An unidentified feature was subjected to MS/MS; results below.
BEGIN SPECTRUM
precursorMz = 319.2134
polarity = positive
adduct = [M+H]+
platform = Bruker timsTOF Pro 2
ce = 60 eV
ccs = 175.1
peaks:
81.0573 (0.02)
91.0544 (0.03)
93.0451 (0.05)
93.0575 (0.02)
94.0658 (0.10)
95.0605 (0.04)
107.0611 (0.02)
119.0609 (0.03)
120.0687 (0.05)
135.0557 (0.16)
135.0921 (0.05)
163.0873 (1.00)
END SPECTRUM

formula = C17H26N4O2
smiles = Cn1nc2c(c1C(=O)N1CCCCCNC(=O)CC1)CCCC2
